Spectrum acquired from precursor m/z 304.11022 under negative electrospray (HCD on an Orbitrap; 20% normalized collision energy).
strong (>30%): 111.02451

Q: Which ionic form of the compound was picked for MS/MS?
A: [M-H]-
Q: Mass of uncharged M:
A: 305.1176
Q: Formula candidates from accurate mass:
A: C15H16FN3O3 (-0.2 ppm), C12H21Cl2N5 (+0.3 ppm), C9H17FN7O2P (+3.1 ppm), C10H19F4N3OS (-3.3 ppm), C10H16F5N3O2 (+4.0 ppm); 20 CHNOPSFCl formulas within 5 ppm
Q: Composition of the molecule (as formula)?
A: C15H16FN3O3
Q: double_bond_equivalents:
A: 9
Q: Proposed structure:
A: Cc1cc(=O)n(CC(=O)NCCOc2ccc(F)cc2)cn1
